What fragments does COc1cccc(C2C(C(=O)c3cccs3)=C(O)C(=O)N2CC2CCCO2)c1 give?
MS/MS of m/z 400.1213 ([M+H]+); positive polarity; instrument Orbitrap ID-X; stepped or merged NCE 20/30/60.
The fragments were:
tall:
110.990 271.042
medium:
67.054 85.065 148.075 203.053 205.050 232.061 270.113 316.118 334.128 400.121
